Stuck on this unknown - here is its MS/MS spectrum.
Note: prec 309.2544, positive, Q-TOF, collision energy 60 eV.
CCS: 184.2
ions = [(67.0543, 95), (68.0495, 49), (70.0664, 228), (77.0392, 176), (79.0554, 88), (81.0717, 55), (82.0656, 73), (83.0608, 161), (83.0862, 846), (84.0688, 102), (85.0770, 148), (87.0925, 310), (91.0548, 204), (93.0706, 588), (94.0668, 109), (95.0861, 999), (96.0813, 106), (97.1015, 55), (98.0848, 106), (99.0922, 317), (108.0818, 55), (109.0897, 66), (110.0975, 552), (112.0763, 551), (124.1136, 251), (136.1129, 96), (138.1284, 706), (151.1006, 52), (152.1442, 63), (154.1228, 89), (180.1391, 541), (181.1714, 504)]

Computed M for [M+H]+: 309.2544 - 1.0073 = 308.2471
Accurate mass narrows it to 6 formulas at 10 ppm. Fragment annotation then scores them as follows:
C11H32N8S +0.2 ppm, 26%
C18H32N2O2 +2.4 ppm, 100%
C11H29FN8O +7.4 ppm, 30%
C18H32N2O2 accounts for the largest share of fragment intensity and is selected (+2.4 ppm, RDBE 4).
So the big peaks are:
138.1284 C9H16N+, loss of C9H17NO2
110.0975 C7H12N+, loss of C11H21NO2
95.0861 C7H11+, loss of C11H22N2O2
93.0706 C7H9+, loss of C11H24N2O2
83.0862 C6H11+, loss of C12H22N2O2
Matched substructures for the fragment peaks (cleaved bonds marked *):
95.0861 *CC1(*)CCCCC1
93.0706 *CC1(*)CCCCC1
83.0862 *CC1CCCC1
Structure: O=C(CC1CCCC1)N1CCN(CC2(O)CCCCC2)CC1 (C18H32N2O2).
Caveat: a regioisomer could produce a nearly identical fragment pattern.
